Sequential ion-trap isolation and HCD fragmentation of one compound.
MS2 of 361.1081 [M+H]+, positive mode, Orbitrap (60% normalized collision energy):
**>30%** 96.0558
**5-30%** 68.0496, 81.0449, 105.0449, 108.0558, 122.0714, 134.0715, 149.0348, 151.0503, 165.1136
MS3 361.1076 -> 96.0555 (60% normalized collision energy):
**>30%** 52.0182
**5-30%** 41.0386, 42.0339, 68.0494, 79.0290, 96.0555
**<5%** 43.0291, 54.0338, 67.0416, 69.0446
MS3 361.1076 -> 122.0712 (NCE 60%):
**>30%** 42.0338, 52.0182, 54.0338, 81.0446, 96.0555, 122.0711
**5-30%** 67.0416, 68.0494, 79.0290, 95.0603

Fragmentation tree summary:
C15H17N6O3S+ -(C11H11N3O3S)-> C4H6N3+
C15H17N6O3S+ -(C9H9N3O3S)-> C6H8N3+
1. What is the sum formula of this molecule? C15H16N6O3S
2. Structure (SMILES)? O=c1[nH]c2ccc(S(=O)(=O)N3CCN(c4cccnn4)CC3)cc2[nH]1
